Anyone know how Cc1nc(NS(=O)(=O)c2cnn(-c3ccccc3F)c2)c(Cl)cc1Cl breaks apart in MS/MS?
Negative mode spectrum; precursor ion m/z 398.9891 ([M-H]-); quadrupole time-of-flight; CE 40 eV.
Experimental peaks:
high [>30%]: 161.0524 [C9H6FN2-]; 159.0367 [C9H4FN2-]; 141.0461 [C9H5N2-]; 137.9991
mid [5-30%]: 398.9894 [C15H10Cl2FN4O2S-]; 308.0158; 173.9761; 110.0416
low [<5%]: 174.9842
CCS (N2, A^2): 187.2
